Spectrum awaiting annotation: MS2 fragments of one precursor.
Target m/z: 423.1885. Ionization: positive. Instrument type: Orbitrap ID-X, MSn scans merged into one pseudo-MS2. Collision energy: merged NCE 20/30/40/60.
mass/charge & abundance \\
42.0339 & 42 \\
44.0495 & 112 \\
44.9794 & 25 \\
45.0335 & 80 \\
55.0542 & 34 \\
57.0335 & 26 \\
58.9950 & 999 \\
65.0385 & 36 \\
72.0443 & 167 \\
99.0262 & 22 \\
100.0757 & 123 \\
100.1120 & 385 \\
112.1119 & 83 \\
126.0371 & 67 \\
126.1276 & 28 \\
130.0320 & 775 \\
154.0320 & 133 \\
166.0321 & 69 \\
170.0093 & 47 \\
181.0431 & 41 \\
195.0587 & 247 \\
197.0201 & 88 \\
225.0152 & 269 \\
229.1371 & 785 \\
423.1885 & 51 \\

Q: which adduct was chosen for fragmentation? [M+H]+
Top-ranked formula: C20H30N4O2S2
Resolved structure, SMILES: Cc1sc2nc(CSC(C)C(=O)NCCN3CCCC(C)C3)[nH]c(=O)c2c1C
